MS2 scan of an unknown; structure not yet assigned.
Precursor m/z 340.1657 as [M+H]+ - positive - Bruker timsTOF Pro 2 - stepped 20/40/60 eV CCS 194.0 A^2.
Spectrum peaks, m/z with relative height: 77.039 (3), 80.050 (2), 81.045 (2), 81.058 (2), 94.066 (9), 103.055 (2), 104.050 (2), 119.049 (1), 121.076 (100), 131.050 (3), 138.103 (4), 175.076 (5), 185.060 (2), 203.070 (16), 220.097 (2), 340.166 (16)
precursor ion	C19H22N3O3+
diagnostic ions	77.039 = phenyl
formula	C19H21N3O3
groups	amide, benzene ring, pyrazole
name	2-(2,3-dihydro-1,4-benzodioxin-6-yl)-N-(4,5,6,7-tetrahydro-1H-indazol-6-yl)cyclopropane-1-carboxamide
smiles	O=C(NC1CCc2cn[nH]c2C1)C1CC1c1ccc2c(c1)OCCO2
